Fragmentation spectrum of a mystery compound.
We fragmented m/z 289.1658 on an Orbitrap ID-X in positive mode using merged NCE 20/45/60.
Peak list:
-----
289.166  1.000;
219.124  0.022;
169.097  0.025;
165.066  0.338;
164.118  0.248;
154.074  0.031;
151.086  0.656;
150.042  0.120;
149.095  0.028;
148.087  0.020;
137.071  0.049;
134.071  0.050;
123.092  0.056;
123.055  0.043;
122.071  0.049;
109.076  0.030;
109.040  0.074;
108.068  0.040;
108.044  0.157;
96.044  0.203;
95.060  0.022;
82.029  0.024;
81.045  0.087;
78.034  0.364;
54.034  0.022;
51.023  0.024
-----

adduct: [M+H]+
formula: C15H20N4O2
smiles: COc1cccnc1N(C)C(=O)c1cc(C(C)C)nn1C
